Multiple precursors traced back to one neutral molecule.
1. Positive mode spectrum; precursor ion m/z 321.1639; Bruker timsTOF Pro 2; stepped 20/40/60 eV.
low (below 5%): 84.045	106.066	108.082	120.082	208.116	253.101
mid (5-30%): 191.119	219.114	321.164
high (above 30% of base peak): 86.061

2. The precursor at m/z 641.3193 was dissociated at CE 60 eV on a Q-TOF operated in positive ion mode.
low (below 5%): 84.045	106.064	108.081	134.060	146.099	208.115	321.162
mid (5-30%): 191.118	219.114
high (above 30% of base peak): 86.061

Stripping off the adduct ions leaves 320.1566 from 321.1639 as [M+H]+; 320.1560 from 641.3193 as [2M+H]+.
{"formula": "C17H24N2O2S", "fragments": "from the [M+H]+ precursor, 219.114 C12H15N2O2+, 191.119 C11H15N2O+, 86.061 C4H8NO+, 84.045 C4H6NO+", "smiles": "O=C(Nc1cccc(CSC2CCCC2)c1)C1COCCN1"}
